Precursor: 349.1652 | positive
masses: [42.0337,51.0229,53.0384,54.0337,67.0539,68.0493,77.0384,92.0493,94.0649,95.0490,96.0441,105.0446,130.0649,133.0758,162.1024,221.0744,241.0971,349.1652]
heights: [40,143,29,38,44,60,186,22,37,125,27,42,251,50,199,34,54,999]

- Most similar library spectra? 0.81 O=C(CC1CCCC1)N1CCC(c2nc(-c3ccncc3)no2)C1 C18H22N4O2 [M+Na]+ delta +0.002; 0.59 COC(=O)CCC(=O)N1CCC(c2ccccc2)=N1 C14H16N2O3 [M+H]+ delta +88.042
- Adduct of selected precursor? [M+H]+
- Formula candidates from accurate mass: C16H25FO7 (-1.5 ppm), C12H21F5N4O2 (-1.6 ppm), C20H20N4O2 (-2.0 ppm), C17H26F2O3S (+2.4 ppm), C15H23F3N4S (-4.7 ppm); 32 CHNOPSFCl formulas within 5 ppm
- Best-fit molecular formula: C20H20N4O2
- Peak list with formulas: 162.1024 C9H12N3+, 130.0649 C9H8N+, 95.0490 C6H7O+, 77.0384 C6H5+, 51.0229 C4H3+
- Which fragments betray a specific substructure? 77.0384 = phenyl
- Any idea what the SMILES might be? Cc1cc(N2CC3C(=O)N(c4ccccc4)C(=O)C3C2)nc(C2CC2)n1
- Instrument: Orbitrap ID-X, MSn scans merged into one pseudo-MS2
- Which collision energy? NCE 20/40/60/75 merged
